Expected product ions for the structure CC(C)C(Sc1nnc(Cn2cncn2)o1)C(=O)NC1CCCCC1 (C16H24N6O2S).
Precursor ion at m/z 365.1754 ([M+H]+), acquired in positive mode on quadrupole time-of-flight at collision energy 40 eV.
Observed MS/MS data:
ABUNDANT, >30%:
83.086
LESS ABUNDANT, 5-30%:
206.104; 70.040
LOW ABUNDANCE, <5%:
89.042; 168.052; 100.076; 186.070; 83.049; 79.054; 137.071; 184.029; 160.043; 98.035; 114.997
